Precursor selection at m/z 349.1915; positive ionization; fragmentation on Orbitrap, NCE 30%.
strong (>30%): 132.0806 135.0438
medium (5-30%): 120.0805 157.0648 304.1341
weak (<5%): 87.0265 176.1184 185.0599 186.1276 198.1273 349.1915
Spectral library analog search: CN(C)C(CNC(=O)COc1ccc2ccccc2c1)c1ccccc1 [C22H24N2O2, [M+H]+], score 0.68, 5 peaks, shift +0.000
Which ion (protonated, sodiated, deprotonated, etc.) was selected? [M+H]+
Candidate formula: C22H24N2O2
Elucidated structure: CCCn1cc2c3c(cccc31)CN(C(=O)c1ccc(OC)cc1)CC2
